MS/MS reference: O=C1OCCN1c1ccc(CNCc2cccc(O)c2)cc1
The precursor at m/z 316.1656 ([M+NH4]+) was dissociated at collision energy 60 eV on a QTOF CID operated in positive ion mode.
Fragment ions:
77.039, int 3 = C6H5+
90.034, int 10 = C6H4N+
92.050, int 2 = C6H6N+
104.050, int 11 = C7H6N+
116.038, int 15 = C7H4N2+
131.061, int 100 = C8H7N2+
132.068, int 37 = C8H8N2+
146.084, int 3 = C9H10N2+
CCS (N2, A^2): 174.9
